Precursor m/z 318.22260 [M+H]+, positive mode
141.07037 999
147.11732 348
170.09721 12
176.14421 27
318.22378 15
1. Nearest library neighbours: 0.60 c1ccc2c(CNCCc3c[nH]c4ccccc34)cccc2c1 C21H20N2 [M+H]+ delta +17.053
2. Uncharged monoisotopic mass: 317.2143
3. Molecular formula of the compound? C23H27N
4. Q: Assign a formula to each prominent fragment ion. 147.11732 C11H15+; 141.07037 C11H9+
5. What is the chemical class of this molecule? Naphthalenes
6. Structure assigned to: butenafine
7. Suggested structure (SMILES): CN(Cc1ccc(C(C)(C)C)cc1)Cc1cccc2ccccc12
8. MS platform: Orbitrap ID-X
9. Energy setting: 30% (normalized)
